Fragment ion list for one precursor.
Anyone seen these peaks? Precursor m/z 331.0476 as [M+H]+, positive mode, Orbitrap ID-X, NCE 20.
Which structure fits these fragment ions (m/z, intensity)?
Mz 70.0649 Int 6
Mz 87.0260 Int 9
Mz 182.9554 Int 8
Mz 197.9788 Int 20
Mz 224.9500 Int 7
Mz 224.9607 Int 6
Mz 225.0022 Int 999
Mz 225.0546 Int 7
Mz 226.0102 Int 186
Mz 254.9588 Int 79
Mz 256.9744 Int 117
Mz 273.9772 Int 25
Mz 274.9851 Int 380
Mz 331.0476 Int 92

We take [M+H]+, so the intact neutral weighs 331.0476 - 1.0073 = 330.0403 Da.
Elemental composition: C13H19BrN2OS, +0.5 ppm, RDBE 5.
Going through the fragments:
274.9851 C9H12BrN2OS+, loss of butene (C4H8)
256.9744 C9H10BrN2S+, loss of C4H10O
254.9588 C9H8BrN2S+, loss of C4H12O
226.0102 C9H11BrN2+, loss of C4H9OS
225.0022 C9H10BrN2+, loss of C4H10OS
Spectrum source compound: CC(C)(C)[S+]([O-])N1CCCC1c1cncc(Br)c1, C13H19BrN2OS.
